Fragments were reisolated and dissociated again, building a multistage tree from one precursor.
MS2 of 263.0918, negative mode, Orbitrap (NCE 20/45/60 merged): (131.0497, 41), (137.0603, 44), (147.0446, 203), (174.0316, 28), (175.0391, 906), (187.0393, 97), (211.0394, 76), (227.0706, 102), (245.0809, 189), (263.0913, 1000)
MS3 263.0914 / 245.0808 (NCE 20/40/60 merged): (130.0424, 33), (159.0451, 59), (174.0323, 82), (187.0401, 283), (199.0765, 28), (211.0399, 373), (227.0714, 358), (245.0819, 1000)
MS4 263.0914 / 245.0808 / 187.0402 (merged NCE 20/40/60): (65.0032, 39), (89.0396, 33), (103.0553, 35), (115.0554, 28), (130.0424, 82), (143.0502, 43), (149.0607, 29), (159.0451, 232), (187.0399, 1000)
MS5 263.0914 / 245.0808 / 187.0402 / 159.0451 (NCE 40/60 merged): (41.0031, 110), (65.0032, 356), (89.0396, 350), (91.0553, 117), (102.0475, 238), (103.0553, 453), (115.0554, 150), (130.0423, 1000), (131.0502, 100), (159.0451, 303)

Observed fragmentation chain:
C14H15O5-, minus H2O gives C14H13O4-, minus C3H6O gives C11H7O3-, minus CO gives C10H7O2-
Q: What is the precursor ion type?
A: [M-H]-
Q: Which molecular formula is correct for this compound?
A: C14H16O5
Q: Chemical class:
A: Phenylpropanoids and polyketides / Coumarins and derivatives
Q: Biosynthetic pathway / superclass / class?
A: Shikimates and Phenylpropanoids / Coumarins
Q: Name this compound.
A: (+)-Peusedanol
Q: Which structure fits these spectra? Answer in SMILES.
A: CC(C)(O)C(O)Cc1cc2ccc(=O)oc2cc1O
